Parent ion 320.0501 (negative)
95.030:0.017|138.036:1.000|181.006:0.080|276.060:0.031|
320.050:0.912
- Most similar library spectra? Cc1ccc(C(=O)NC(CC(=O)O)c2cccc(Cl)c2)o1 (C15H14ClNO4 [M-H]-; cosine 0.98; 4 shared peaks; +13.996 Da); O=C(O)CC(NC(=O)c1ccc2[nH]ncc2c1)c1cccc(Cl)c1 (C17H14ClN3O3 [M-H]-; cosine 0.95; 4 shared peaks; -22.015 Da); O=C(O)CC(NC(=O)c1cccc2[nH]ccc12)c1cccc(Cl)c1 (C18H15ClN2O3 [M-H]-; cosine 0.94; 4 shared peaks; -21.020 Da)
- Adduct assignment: [M-H]-
- So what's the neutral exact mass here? 321.0568
- Elemental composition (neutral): C16H13ClFNO3
- What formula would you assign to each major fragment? 276.060 C15H12ClFNO-; 181.006 C9H6ClO2-; 138.036 C7H5FNO-
- SMILES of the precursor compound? O=C(O)CC(NC(=O)c1ccc(F)cc1)c1cccc(Cl)c1
- MS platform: Bruker timsTOF Pro 2
- Which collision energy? stepped 20/40/60 eV
- Collision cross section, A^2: 176.1
